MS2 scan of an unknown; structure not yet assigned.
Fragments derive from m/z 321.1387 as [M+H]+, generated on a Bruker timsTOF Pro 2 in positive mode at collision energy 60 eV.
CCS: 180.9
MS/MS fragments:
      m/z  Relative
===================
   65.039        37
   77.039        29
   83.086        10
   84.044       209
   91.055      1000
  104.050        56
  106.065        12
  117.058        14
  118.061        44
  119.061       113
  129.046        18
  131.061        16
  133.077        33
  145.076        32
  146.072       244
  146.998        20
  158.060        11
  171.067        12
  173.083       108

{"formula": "C15H20N4O2S", "groups": "sulfonamide, benzene ring", "smiles": "Cc1cccc(S(=O)(=O)Nc2ncn(C3CCCCC3)n2)c1"}
